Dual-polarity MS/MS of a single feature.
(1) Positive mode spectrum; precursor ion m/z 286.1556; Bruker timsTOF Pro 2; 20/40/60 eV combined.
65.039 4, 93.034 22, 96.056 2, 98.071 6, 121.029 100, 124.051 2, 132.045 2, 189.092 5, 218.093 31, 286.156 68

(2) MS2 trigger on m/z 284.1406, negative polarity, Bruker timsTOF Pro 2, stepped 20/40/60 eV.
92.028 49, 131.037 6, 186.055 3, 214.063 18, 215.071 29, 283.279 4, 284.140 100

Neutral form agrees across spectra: 285.1483 from 286.1556 as [M+H]+; 285.1479 from 284.1406 as [M-H]-.
- Based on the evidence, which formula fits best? C16H19N3O2
- Key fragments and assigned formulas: from the [M+H]+ precursor, 218.093 C11H12N3O2+, 189.092 C12H13O2+, 121.029 C7H5O2+, 98.071 C4H8N3+, 93.034 C6H5O+
- Proposed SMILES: Cn1cc(NC(=O)c2ccc(OC3CCCC3)cc2)cn1
- What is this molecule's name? 4-(cyclopentyloxy)-N-(1-methyl-1H-pyrazol-4-yl)benzamide
